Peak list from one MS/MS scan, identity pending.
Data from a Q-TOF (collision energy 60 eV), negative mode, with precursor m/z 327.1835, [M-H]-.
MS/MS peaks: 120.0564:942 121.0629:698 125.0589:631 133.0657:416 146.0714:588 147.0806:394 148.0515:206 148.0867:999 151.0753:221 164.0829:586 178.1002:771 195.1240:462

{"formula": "C18H24N4O2", "smiles": "COCc1n[nH]c(C2CCCCN2C(=O)c2cc(C)ccc2C)n1", "name": "1-(2,5-dimethylbenzoyl)-2-[3-(methoxymethyl)-1H-1,2,4-triazol-5-yl]piperidine"}
